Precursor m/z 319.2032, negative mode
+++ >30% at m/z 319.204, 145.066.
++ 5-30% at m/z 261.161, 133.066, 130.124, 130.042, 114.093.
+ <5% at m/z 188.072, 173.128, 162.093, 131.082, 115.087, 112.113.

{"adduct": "[M-H]-", "neutral_mass": "320.2100", "formula": "C18H28N2O3", "fragments": "145.066 C10H9O-, 133.066 C9H9O-, 114.093 C6H12NO-", "rdbe": "6", "groups": "alcohol, urea, benzene ring", "smiles": "CC(C)N(CC(C)(C)O)C(=O)NCC1CCOc2ccccc21", "name": "1-[(3,4-dihydro-2H-1-benzopyran-4-yl)methyl]-3-(2-hydroxy-2-methylpropyl)-3-(propan-2-yl)urea", "instrument": "Bruker timsTOF Pro 2", "collision_energy": "20/40/60 eV combined", "ccs": "182.3"}
